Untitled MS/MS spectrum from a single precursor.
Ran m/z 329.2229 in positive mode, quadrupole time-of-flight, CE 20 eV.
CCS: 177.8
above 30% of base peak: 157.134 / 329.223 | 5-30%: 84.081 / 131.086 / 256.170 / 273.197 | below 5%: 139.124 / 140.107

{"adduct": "[M+H]+", "neutral_mass": "328.2151", "fragments": "273.197 C17H25N2O+; 157.134 C8H17N2O+; 131.086 C10H11+", "diagnostic_ions": "84.081 = tetrahydropyridinium (piperidine type)", "formula": "C20H28N2O2", "rdbe": "8", "smiles": "CCC(=O)NC1CCCN(C(=O)CC2CCCc3ccccc32)C1", "name": "N-{1-[2-(1,2,3,4-tetrahydronaphthalen-1-yl)acetyl]piperidin-3-yl}propanamide"}
